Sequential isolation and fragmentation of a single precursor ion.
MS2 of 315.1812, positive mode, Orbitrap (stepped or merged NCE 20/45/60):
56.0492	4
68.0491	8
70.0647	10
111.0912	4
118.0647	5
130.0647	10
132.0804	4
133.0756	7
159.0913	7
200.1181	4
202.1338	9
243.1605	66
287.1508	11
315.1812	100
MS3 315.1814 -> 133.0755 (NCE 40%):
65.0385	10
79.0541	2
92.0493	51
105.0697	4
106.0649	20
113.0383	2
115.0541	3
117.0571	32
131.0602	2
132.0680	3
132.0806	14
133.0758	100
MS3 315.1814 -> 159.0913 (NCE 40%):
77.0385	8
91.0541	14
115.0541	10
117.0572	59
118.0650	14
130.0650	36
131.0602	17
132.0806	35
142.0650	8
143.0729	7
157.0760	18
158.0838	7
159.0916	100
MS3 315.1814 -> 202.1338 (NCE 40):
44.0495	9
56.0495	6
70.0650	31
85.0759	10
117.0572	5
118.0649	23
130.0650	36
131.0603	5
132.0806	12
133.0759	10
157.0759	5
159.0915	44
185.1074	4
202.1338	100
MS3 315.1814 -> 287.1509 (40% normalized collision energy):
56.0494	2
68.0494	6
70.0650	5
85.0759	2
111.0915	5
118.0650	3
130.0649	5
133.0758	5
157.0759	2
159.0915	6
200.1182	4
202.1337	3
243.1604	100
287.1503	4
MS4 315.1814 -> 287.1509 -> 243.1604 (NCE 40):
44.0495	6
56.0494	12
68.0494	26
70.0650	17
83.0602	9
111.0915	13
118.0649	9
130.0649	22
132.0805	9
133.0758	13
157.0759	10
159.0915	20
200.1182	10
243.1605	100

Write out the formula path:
C17H23N4O2+ -(C9H14N2O2)-> C8H9N2+
C17H23N4O2+ -(C7H12N2O2)-> C10H11N2+
C17H23N4O2+ -(C5H7NO2)-> C12H16N3+
C17H23N4O2+ -(C2H4)-> C15H19N4O2+ -(CO2)-> C14H19N4+
ADDUCT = [M+H]+
FORMULA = C17H22N4O2
SMILES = CCOC(=O)N1CCN(c2cc(C)nn2-c2ccccc2)CC1
